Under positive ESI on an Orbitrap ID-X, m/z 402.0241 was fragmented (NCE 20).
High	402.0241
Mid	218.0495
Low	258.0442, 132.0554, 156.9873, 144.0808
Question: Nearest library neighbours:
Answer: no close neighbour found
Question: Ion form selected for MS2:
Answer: [M+H]+
Question: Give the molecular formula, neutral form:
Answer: C17H12ClN5OS2
Question: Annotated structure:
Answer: O=C(CSc1ccc(Cl)cc1)Nc1ccc(-c2nn3cnnc3s2)cc1
